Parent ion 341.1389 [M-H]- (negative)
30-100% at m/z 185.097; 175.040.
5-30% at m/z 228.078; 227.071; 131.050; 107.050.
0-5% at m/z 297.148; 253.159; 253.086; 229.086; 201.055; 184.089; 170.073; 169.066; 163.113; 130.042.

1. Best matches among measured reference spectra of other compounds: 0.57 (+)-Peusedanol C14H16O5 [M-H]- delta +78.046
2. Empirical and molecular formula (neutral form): C20H22O5
3. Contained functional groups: lactone, benzene ring
4. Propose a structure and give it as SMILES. C=CC(C)(CC1CC(C)C(=O)O1)c1c(O)c2c(C)cccc2oc1=O
5. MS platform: Orbitrap ID-X
6. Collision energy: 45% (normalized)
